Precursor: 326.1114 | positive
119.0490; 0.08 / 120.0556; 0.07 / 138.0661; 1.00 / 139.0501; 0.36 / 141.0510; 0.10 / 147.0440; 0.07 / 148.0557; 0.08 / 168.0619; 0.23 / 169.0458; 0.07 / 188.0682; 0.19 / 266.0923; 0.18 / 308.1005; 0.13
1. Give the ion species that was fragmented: [M+H]+
2. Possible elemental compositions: C15H14F3N3O2 (+1.0 ppm), C11H24N3O2PS2 (-1.9 ppm), C12H15F4N3O3 (-2.6 ppm), C12H21ClFN3O2S (+4.4 ppm), C9H19N5O6S (-4.6 ppm); 32 CHNOPSFCl formulas within 5 ppm
3. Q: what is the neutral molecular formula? C15H14F3N3O2
4. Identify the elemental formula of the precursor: C15H15F3N3O2+
5. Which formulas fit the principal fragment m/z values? 188.0682 C9H9F3N+; 168.0619 C9H8F2N+; 138.0661 C6H8N3O+
6. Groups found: amide, alcohol, benzene ring, trifluoromethyl
7. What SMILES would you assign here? Cc1cnc(C(=O)NC(CO)c2ccccc2C(F)(F)F)cn1
8. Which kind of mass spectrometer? Orbitrap ID-X
9. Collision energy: NCE 20%
